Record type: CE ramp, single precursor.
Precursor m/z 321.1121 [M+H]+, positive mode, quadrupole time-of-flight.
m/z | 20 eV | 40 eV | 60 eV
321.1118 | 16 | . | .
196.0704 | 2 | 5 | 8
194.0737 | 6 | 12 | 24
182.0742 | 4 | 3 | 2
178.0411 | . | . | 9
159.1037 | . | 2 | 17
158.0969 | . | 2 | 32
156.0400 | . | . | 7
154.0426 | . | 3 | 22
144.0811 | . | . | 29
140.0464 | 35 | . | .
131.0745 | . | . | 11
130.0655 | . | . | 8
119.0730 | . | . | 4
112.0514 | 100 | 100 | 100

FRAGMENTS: 194.0737 C11H13ClN+, 159.1037 C11H13N+, 158.0969 C11H12N+, 154.0426 C8H9ClN+, 144.0811 C10H10N+, 131.0745 C9H9N+, 112.0514 C4H6N3O+
FORMULA: C15H17ClN4O2
SMILES: Cc1ccc(Cl)c2c1CCCN2C(=O)Cn1ncn(C)c1=O
